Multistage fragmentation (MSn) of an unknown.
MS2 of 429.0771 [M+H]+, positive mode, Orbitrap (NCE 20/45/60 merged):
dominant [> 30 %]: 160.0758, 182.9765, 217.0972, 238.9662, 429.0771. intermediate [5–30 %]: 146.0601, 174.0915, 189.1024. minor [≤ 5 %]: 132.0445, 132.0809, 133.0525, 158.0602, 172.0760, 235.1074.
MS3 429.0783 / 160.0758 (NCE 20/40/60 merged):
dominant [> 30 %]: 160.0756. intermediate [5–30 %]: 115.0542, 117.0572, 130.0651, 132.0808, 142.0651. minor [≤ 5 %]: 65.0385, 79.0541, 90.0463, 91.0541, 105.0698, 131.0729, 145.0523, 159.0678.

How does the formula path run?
C22H19Cl2N2O3+, minus C12H9Cl2NO2 gives C10H10NO+
- Anyone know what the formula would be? C22H18Cl2N2O3
- Which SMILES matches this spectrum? c1ccc(=O)n2c1C1CC(CN(C(=O)c3ccc(-c4c(Cl)cccc4Cl)o3)C1)C2
